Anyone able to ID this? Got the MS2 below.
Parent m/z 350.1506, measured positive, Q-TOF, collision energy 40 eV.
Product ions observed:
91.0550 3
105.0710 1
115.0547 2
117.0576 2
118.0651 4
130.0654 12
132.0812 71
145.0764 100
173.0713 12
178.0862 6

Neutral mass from [M+H]+: 350.1506 - 1.0073 = 349.1433 Da.
The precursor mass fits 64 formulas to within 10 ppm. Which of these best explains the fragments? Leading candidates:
C17H20FN3O4 -1.3 ppm, 96%
C20H19N3O3 +2.0 ppm, 95%
C15H20ClN7O +4.4 ppm, 98%
C14H20N7O2P +4.9 ppm, 97%
Tie-break: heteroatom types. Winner C20H19N3O3 (+2.0 ppm, RDBE 13); runner-up C15H20ClN7O needs more element kinds.
Reading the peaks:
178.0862 C10H12NO2+, loss of C10H8N2O
173.0713 C10H9N2O+, loss of C10H11NO2
145.0764 C9H9N2+, loss of C11H11NO3
132.0812 C9H10N+, loss of C11H10N2O3
130.0654 C9H8N+, loss of C11H12N2O3
118.0651 C8H8N+, loss of C12H12N2O3
Each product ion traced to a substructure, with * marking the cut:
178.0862 *N1Cc2ccccc2CC1C(=O)O
173.0713 *C(=O)Cc1nn(C)c2ccccc12
145.0764 *Cc1nn(C)c2ccccc12
132.0812 *C1Cc2ccccc2CN1*
Compound: Cn1nc(CC(=O)N2Cc3ccccc3CC2C(=O)O)c2ccccc21; Formula: C20H19N3O3
